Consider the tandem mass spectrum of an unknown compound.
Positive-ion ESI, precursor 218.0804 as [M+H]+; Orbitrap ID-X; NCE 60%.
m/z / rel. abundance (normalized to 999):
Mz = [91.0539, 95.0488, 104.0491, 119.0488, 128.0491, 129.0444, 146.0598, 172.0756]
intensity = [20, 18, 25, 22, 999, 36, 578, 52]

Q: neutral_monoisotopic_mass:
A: 217.0739
Q: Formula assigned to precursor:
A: C12H12NO3+
Q: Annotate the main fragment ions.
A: 172.0756 C11H10NO+; 146.0598 C9H8NO+; 128.0491 C9H6N+
Q: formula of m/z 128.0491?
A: C9H6N+
Q: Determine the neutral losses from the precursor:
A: CH2O2 (formic acid (or H2O + CO)) to 172.0756
Q: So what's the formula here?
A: C12H11NO3
Q: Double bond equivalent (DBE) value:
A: 8
Q: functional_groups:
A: carboxylic acid; benzene ring; pyridine
Q: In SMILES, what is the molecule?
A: CC(C(=O)O)n1ccc2ccccc2c1=O
